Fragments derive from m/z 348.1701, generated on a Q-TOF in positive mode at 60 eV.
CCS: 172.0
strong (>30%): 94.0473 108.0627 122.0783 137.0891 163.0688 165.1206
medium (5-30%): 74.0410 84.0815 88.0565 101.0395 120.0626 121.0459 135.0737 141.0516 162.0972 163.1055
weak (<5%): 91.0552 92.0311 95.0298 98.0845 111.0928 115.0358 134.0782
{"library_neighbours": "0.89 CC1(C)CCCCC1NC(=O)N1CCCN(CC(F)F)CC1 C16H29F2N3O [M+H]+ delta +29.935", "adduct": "[M+H]+", "formula": "C16H21F4N3O", "fragments": "165.1206 C7H15F2N2+; 163.0688 C6H9F2N2O+; 137.0891 C5H11F2N2+; 122.0783 C5H10F2N+; 108.0627 C4H8F2N+; 94.0473 C3H6F2N+; 88.0565 C4H7FN+; 74.0410 C3H5FN+", "smiles": "CC(NC(=O)N1CCCN(CC(F)F)CC1)c1cccc(F)c1F"}
